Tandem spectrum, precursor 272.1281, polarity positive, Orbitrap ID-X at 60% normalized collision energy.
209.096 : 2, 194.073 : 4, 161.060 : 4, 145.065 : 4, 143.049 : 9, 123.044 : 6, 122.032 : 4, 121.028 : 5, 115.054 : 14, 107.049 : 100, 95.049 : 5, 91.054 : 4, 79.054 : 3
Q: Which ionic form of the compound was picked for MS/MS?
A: [M+H]+
Q: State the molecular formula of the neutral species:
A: C16H17NO3
Q: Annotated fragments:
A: 143.049 C10H7O+, 123.044 C7H7O2+, 121.028 C7H5O2+, 115.054 C9H7+, 107.049 C7H7O+
Q: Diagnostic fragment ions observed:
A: 107.049 = hydroxybenzyl; 91.054 = benzyl/tropylium
Q: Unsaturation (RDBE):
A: 9
Q: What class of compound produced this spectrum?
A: Isoquinolines and derivatives / Benzylisoquinolines
Q: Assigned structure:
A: Oc1ccc(CC2NCCc3cc(O)c(O)cc32)cc1
Q: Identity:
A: Norcoclaurine
Q: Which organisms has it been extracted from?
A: Gnetum parvifolium, Nelumbo nucifera, Gnetum montanum, Aconitum triphyllum, among others
